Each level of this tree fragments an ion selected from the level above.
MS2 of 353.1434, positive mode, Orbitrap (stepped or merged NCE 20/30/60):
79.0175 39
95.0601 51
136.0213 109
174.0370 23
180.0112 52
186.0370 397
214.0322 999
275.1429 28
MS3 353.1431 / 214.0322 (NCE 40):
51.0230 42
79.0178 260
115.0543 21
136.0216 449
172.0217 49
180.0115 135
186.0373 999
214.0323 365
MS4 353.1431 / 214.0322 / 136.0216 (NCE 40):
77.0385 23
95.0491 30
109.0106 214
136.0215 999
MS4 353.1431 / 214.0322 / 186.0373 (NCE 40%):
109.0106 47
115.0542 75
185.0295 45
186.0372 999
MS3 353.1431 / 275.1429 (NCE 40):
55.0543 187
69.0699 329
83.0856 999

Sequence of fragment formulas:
C19H21N4OS+, minus C7H13N3 gives C12H8NOS+, minus C5H2O gives C7H6NS+
C19H21N4OS+, minus C7H13N3 gives C12H8NOS+, minus CO gives C11H8NS+
ADDUCT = [M+H]+
FORMULA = C19H20N4OS
SMILES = Cc1[nH]ncc1CCCNCc1ccc(-c2nc3ccccc3s2)o1
